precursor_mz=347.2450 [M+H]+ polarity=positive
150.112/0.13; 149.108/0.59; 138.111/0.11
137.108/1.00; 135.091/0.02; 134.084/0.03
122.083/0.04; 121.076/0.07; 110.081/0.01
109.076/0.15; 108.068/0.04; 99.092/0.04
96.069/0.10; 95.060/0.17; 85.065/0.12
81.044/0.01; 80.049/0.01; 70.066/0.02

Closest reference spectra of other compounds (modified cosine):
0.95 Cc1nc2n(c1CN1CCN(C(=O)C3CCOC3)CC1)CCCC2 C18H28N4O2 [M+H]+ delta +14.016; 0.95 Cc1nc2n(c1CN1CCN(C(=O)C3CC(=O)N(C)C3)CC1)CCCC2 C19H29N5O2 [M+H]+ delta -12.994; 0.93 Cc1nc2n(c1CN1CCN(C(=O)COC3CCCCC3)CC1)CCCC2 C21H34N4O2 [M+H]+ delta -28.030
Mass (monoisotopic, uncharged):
346.2369
What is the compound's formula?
C19H30N4O2
Composition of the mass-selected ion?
C19H31N4O2+
Which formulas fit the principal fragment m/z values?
149.108 C9H13N2+; 137.108 C8H13N2+; 121.076 C7H9N2+; 109.076 C6H9N2+; 108.068 C6H8N2+; 96.069 C5H8N2+; 95.060 C5H7N2+; 85.065 C5H9O+
What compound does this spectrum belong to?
1-({2-methyl-5H,6H,7H,8H-imidazo[1,2-a]pyridin-3-yl}methyl)-4-(3-methyloxolane-2-carbonyl)piperazine
Elucidated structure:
C1CN(Cc2c(C)nc3n2CCCC3)CCN1C(=O)C1OCCC1C
Which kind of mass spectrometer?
Bruker timsTOF Pro 2
CE:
60 eV
CCS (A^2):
189.4
